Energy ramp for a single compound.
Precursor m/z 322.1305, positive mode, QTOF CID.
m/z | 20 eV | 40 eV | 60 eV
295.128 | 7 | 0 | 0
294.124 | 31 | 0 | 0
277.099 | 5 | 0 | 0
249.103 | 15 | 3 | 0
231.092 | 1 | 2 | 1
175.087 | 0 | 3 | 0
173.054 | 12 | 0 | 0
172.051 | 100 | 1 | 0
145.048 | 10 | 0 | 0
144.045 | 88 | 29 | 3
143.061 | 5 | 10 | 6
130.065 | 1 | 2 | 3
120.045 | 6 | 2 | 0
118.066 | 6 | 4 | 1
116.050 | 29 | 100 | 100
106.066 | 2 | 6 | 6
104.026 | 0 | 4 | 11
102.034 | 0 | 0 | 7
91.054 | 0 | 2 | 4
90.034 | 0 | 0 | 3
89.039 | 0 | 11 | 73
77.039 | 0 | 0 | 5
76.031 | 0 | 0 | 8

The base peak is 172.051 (C9H6N3O+) when the collision energy is low and 116.050 (C8H6N+) when it is high.
1. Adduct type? [M+H]+
2. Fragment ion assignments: 172.051 C9H6N3O+, 144.045 C9H6NO+, 116.050 C8H6N+, 89.039 C7H5+
3. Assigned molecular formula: C17H15N5O2
4. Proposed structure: NC(=O)Cc1ccc(NC(=O)c2ccccc2-n2ccnn2)cc1
